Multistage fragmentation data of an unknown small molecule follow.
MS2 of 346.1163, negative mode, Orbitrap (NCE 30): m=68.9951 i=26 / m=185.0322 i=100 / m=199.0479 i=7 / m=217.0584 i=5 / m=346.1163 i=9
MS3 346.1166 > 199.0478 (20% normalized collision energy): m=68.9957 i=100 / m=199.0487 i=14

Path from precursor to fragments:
C18H15F3N3O- -(C9H9NO)-> C9H6F3N2-
What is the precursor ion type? [M-H]-. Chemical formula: C18H16F3N3O. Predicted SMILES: c1c(C)cc(C)cc1NC(=O)Cn1c(C(F)(F)F)nc2ccccc21.
